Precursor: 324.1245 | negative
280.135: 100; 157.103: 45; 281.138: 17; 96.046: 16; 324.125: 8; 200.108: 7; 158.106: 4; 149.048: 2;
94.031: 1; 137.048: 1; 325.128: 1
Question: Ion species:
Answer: [M-H]-
Question: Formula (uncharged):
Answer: C19H19NO4
Question: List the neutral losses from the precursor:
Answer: CO2 (carbon dioxide) to 280.135
Question: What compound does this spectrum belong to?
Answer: 5-[({3',4'-dihydro-2'H-spiro[cyclopropane-1,1'-naphthalen]-3-yl}formamido)methyl]furan-2-carboxylic acid
Question: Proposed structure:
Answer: O=C(O)c1ccc(CNC(=O)C2CC23CCCc2ccccc23)o1
Question: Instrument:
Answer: Bruker timsTOF Pro 2
Question: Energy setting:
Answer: 20 eV
Question: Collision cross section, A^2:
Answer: 180.8
